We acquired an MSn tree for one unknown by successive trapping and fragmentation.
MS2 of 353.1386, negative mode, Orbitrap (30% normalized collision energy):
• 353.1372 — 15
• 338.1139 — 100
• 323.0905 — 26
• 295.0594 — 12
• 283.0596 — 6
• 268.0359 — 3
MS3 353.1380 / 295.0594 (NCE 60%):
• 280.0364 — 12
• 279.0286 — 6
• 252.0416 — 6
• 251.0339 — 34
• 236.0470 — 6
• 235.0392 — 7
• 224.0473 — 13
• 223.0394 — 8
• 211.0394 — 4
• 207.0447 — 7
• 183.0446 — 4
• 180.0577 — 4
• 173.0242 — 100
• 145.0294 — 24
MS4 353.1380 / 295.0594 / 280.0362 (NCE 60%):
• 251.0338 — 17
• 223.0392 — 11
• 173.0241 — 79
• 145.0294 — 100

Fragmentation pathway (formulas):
C21H21O5-, minus C4H10 gives C17H11O5-, minus CH3 gives C16H8O5-
1. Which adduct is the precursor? [M-H]-
2. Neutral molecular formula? C21H22O5
3. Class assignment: Phenylpropanoids and polyketides > 2-arylbenzofuran flavonoids
4. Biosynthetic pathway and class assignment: Shikimates and Phenylpropanoids / Isoflavonoids
5. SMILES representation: O(C)c1cc2oc(-c3ccc(O)cc3O)cc2c(OC)c1CC=C(C)C
6. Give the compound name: Gancaonin I
